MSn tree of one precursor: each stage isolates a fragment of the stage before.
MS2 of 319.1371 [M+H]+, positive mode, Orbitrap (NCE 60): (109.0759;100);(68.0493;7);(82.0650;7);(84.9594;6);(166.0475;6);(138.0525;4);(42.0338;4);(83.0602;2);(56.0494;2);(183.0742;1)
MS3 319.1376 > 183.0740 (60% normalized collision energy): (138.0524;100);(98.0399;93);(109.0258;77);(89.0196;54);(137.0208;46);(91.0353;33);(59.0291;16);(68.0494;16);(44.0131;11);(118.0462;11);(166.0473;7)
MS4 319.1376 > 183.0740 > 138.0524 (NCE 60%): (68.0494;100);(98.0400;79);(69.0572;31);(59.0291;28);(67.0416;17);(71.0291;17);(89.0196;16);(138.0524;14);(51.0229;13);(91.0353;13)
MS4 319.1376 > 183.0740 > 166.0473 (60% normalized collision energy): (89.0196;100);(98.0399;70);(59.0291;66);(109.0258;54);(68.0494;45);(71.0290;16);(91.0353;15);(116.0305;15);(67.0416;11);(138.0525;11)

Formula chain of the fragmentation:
C13H18F3N4O2+ -(C7H8N2O)-> C6H10F3N2O+ -(CH3NO)-> C5H7F3N+
C13H18F3N4O2+ -(C7H8N2O)-> C6H10F3N2O+ -(H3N)-> C6H7F3NO+
Q: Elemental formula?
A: C13H17F3N4O2
Q: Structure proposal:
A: CC(C(=O)N1CC(C(N)=O)C(C(F)(F)F)C1)c1cnn(C)c1
